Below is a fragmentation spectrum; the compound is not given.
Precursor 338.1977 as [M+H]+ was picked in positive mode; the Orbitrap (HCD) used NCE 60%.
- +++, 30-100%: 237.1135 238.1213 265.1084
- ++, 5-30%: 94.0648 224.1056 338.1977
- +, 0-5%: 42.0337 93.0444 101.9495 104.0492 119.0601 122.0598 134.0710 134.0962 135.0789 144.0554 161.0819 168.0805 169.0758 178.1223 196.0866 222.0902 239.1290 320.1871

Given [M+H]+, one obtains M = 338.1977 - 1.0073 = 337.1904 Da.
With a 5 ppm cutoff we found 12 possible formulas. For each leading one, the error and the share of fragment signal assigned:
C19H23N5O +0.5 ppm, 99%
C11H24F5N5O +1.0 ppm, 53%
C15H28FNO6 +1.1 ppm, 83%
C14H23F4N5 +4.3 ppm, 39%
Discriminating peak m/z 161.0819: C19H23N5O explains as C8H9N4+; C15H28FNO6 has no candidate.
Top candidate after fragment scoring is C19H23N5O at +0.5 ppm with RDBE 11.
Product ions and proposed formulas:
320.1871 C19H22N5+, loss of water (H2O)
265.1084 C15H13N4O+, loss of C4H11N
239.1290 C14H15N4+, loss of C5H9NO
237.1135 C14H13N4+, loss of C5H11NO
94.0648 C6H8N+, loss of C13H16N4O
Which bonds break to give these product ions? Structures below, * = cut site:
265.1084 *C(=O)Cc1c(C)nc2nc(-c3ccccc3)nn2c1C
239.1290 *Cc1c(C)nc2nc(-c3ccccc3)nn2c1C
237.1135 *Cc1c(C)nc2nc(-c3ccccc3)nn2c1C
Our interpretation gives N-BUTYL-2-{5,7-DIMETHYL-2-PHENYL-[1,2,4]TRIAZOLO[1,5-A]PYRIMIDIN-6-YL}ACETAMIDE (C19H23N5O): CCCCNC(=O)Cc1c(C)nc2nc(-c3ccccc3)nn2c1C
